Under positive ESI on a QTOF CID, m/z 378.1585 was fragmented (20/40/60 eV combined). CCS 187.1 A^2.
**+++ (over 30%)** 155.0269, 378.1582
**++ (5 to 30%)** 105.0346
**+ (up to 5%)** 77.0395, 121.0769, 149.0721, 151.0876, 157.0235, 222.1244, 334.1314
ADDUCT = [M+H]+
FORMULA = C19H24ClN3O3
SMILES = COc1ccc(CN(C)C(=O)c2c3c(nn2C)C(C)OC(C)C3)cc1Cl
